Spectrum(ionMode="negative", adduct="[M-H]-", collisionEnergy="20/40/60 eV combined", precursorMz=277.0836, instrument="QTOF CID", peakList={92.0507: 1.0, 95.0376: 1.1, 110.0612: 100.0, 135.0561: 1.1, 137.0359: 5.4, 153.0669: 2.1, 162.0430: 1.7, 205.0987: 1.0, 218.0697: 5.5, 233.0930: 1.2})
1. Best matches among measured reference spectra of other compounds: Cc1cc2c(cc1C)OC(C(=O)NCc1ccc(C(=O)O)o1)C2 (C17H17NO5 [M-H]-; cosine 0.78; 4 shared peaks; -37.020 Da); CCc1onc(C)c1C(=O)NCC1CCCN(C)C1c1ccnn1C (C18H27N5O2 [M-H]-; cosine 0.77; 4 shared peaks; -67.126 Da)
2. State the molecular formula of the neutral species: C13H14N2O5
3. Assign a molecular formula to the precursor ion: C13H13N2O5-
4. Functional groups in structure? carboxylic acid, amide, furan
5. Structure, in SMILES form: CC(C)c1cc(C(=O)NCc2ccc(C(=O)O)o2)no1
